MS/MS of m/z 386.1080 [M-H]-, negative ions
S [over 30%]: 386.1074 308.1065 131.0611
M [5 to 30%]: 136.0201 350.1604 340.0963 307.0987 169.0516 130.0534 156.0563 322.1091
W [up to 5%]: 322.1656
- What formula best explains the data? C18H18FN5O2S
- Formula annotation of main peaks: 308.1065 C17H13FN4O-; 307.0987 C17H12FN4O-; 169.0516 C9H5N4-
- Compound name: Atuveciclib
- Inferred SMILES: COc1cc(F)ccc1-c1ncnc(Nc2cccc(CS(C)(=N)=O)c2)n1
- MS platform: Orbitrap ID-X, MSn scans merged into one pseudo-MS2
- Collision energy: merged NCE 20/30/40/60
